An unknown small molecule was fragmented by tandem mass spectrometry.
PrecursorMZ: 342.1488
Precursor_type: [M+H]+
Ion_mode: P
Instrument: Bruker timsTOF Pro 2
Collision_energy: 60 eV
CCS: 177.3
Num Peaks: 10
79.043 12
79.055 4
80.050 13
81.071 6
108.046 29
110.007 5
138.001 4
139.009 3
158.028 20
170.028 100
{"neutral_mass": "341.1409", "precursor_ion": "C15H24N3O4S+", "fragments": "170.028 C7H8NO2S+, 158.028 C6H8NO2S+, 108.046 C6H6NO+", "formula": "C15H23N3O4S", "rdbe": "6", "groups": "methoxy, urea, pyridine", "smiles": "COCC1(CNC(=O)NCc2ncccc2S(C)(=O)=O)CCC1"}
